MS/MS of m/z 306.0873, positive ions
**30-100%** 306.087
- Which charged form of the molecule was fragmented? [M+H]+
- Calculate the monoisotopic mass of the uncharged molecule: 305.0800
- Possible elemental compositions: C17H11N3O3 (-0.1 ppm), C8H13FN7O3P (-0.4 ppm), C9H13ClFN7O2 (-1.0 ppm); 27 CHNOPSFCl formulas within 5 ppm
- Best-fit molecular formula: C17H11N3O3
- MS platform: Orbitrap ID-X
- Collision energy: NCE 20%
